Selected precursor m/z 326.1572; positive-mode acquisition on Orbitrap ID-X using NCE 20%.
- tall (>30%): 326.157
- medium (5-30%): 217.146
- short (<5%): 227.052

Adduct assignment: [M+H]+
State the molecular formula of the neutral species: C20H23NOS
Fragmentation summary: 227.052 C14H11OS+, 217.146 C14H19NO+
What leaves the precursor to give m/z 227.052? C6H13N
Enter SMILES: O=C(c1ccc(CSc2ccccc2)cc1)N1CCCCCC1
